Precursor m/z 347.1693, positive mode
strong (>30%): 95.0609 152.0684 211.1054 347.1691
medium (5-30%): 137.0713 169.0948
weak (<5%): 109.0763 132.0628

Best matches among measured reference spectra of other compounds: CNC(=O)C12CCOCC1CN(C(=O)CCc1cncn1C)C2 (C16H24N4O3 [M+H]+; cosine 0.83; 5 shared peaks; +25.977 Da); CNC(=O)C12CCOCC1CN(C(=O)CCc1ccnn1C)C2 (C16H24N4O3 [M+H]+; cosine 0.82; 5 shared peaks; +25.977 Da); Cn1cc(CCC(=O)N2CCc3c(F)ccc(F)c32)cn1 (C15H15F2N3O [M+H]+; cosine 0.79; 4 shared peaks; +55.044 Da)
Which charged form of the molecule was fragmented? [M+H]+
Computed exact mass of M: 346.1617
Formula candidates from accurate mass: C10H27N4O7P (+0.8 ppm), C15H21F3N4O2 (+1.0 ppm), C12H28ClFN4O2S (+4.2 ppm), C14H29Cl2FN2O2 (+8.7 ppm); 58 CHNOPSFCl formulas within 10 ppm
Q: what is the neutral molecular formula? C15H21F3N4O2
What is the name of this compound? N-{1-[3-(1-methyl-1H-pyrazol-5-yl)propanoyl]-6-(trifluoromethyl)piperidin-3-yl}acetamide
Identify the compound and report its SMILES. CC(=O)NC1CCC(C(F)(F)F)N(C(=O)CCc2ccnn2C)C1
MS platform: Bruker timsTOF Pro 2
Energy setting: 20/40/60 eV combined
CCS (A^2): 172.9
